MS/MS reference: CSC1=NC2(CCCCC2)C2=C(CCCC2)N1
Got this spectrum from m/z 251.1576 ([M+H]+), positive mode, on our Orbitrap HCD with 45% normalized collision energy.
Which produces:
67.0543:57[C5H7+] 74.0059:222[C2H4NS+] 79.0543:59[C6H7+] 81.0699:145[C6H9+] 91.0544:60[C7H7+] 96.0808:48[C6H10N+] 98.0965:84[C6H12N+] 110.0965:173[C7H12N+] 119.0857:47[C9H11+] 133.1013:49[C10H13+] 159.1170:42[C12H15+] 161.1329:46[C12H17+] 162.1153:91[C10H14N2+] 175.1234:159[C11H15N2+] 178.1594:405[C12H20N+] 186.1281:116[C13H16N+] 203.1545:999[C13H19N2+] 219.1080:39[C13H17NS+] 234.1314:316[C14H20NS+] 251.1577:101[C14H23N2S+]
